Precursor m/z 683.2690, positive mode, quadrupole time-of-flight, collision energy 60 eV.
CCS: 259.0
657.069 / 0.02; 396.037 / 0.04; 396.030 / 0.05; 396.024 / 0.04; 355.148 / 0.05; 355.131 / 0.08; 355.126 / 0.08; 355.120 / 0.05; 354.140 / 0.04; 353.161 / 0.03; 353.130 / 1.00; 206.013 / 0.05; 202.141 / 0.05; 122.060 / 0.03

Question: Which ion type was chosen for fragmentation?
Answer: [2M+Na]+
Question: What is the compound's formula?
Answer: C18H22N2O2S
Question: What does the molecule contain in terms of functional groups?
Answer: amide, methoxy, benzene ring, thiazole
Question: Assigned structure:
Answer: COC(C)c1nc(C)c(C(=O)N2CCc3ccccc3CC2)s1
